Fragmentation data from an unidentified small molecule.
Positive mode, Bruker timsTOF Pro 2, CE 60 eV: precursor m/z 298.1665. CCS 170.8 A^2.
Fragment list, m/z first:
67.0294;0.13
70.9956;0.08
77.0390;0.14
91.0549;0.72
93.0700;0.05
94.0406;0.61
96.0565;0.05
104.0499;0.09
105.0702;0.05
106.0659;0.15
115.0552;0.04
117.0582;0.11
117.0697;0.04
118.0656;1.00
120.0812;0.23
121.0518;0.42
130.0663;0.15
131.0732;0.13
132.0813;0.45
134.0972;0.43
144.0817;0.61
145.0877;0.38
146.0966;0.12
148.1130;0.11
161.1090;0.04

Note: [M+H]+ assumed; M = 298.1665 - 1.0073 = 297.1592 Da.
Considering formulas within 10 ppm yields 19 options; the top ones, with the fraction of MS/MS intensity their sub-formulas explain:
C16H19N5O +0.9 ppm, 99%
C13H20FN5O2 -3.0 ppm, 99%
C14H24N3O2P -4.7 ppm, 99%
Candidate C16H19N5O preferred (+0.9 ppm, RDBE 10); candidates such as C13H20FN5O2 achieve the same coverage only with more heteroatom kinds.
Key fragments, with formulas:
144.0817 C10H10N+, loss of C6H10N4O
134.0972 C9H12N+, loss of C7H8N4O
132.0813 C9H10N+, loss of C7H10N4O
121.0518 C5H5N4+, loss of C11H15NO
118.0656 C8H8N+, loss of C8H12N4O
94.0406 C4H4N3+, loss of C12H16N2O
91.0549 C7H7+, loss of C9H13N5O; benzyl/tropylium
Rough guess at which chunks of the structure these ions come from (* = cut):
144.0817 *c1ccccc1N(C)CC(*)C
134.0972 *Cc1ccccc1N(C)C*
132.0813 *Cc1ccccc1N(C)C*
94.0406 *c1nccnc1N
Our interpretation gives 3-(1,3-dimethyl-2,3,4,5-tetrahydro-1H-1,4-benzodiazepine-4-carbonyl)pyrazin-2-amine (C16H19N5O): CC1CN(C)c2ccccc2CN1C(=O)c1nccnc1N
